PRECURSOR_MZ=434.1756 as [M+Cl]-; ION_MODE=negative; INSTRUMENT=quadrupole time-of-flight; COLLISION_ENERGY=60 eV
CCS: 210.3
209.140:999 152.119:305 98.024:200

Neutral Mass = 399.2071
Formula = C21H26FN5O2
Smiles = CC(=O)NC(Cc1c[nH]c2cc(F)ccc12)C(=O)Nc1cc(CC(C)(C)C)[nH]n1
